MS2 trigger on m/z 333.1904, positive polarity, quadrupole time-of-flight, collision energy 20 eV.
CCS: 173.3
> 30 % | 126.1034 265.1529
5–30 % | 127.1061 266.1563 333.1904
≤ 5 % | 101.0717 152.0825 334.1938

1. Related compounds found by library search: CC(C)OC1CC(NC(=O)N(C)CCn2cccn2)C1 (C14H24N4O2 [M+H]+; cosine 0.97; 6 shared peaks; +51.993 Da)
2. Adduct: [M+H]+
3. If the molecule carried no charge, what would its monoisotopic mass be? 332.1824
4. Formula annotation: C15H23F3N4O
5. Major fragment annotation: 265.1529 C12H20F3N2O+; 126.1034 C6H12N3+
6. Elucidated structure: CN(CCn1cccn1)C(=O)NC1CCCCC1CC(F)(F)F
